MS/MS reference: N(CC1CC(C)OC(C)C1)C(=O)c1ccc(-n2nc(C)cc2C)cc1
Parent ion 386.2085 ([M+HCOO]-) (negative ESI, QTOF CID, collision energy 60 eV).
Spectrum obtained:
171.093=100(C11H11N2-) 156.067=50 102.035=3(C7H4N-) 95.062=46(C5H7N2-)
